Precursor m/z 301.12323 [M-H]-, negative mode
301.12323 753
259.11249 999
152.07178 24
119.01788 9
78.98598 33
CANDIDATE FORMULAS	C13H20ClFN4O (-1.5 ppm), C13H22N2O4S (+1.6 ppm), C8H17F3N6O3 (-3.0 ppm), C18H19FO3 (-4.4 ppm); 20 CHNOPSFCl formulas within 5 ppm
FORMULA	C13H22N2O4S
PRECURSOR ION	C13H21N2O4S-
SMILES	CC(=O)N1CCCCC1C(=O)NCC1(S(C)(=O)=O)CC1
INSTRUMENT	Orbitrap ID-X
COLLISION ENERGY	NCE 20%
